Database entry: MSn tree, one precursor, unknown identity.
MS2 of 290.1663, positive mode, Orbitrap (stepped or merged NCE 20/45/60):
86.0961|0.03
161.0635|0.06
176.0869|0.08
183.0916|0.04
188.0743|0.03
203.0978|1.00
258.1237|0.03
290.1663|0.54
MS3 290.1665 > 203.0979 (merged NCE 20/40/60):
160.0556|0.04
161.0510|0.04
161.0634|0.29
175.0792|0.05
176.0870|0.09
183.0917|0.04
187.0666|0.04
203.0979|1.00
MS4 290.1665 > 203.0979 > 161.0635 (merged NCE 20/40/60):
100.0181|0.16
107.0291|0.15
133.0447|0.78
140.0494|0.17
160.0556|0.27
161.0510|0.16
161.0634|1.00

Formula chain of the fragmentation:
C16H21FN3O+ -(C4H9NO)-> C12H12FN2+ -(C2H4N)-> C10H8FN+
Adduct: [M+H]+
Formula: C16H20FN3O
Smiles: CCN(C)C(=O)C(C)Nc1cc(C)nc2ccc(F)cc12
